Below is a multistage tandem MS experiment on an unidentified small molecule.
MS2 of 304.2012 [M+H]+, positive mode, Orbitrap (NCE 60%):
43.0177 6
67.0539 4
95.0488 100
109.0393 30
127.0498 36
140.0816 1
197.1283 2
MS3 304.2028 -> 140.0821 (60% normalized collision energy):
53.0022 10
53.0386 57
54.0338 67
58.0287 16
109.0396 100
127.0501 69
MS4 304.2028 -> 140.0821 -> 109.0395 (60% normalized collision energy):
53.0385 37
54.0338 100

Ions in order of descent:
C17H26N3O2+ -(C11H16O)-> C6H10N3O+ -(CH5N)-> C5H5N2O+
Q: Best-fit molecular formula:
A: C17H25N3O2
Q: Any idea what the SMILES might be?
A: CN(Cc1ccc(C)o1)C(=O)c1cc(C)n(C(CC)CC)n1
